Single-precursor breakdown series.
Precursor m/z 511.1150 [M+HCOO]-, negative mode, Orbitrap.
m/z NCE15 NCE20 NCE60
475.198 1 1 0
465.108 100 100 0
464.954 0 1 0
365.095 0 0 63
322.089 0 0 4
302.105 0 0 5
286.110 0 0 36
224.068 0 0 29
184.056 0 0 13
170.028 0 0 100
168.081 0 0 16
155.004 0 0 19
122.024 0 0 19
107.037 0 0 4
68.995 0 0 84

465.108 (C22H20F3N2O4S-) is most intense at low collision energy but is overtaken by 170.028 (C7H8NO2S-) at high collision energy.
{"fragments": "465.108 C22H20F3N2O4S-, 224.068 C12H9F3N-, 170.028 C7H8NO2S-, 168.081 C12H10N-, 155.004 C6H5NO2S-, 68.995 CF3-", "formula": "C22H21F3N2O4S", "smiles": "c1(C(F)(F)F)ccccc1-c1c(C)c(C(=O)Nc2ccc(S(C)(=O)=O)cc2)cn1CCO", "name": "Esaxerenone"}
